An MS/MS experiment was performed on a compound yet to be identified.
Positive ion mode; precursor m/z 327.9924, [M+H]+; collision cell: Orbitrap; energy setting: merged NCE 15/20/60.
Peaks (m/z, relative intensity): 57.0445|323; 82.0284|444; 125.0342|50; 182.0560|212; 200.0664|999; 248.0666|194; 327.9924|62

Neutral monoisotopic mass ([M+H]+): 327.9924 - 1.0073 = 326.9851 Da
Elemental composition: C11H10BrN3O4, -1.1 ppm, RDBE 8.
Here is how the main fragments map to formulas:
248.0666 C11H10N3O4+, loss of hydrogen bromide (BrH)
182.0560 C7H8N3O3+, loss of C4H3BrO
125.0342 C5H5N2O2+, loss of C6H6BrNO2
82.0284 C4H4NO+, loss of C7H7BrN2O3
So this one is 5-bromo-N-(1,3-dimethyl-2,6-dioxo-1,2,3,6-tetrahydro-4-pyrimidinyl)-2-furamide, C11H10BrN3O4, with SMILES Cn1c(NC(=O)c2ccc(Br)o2)cc(=O)n(C)c1=O.
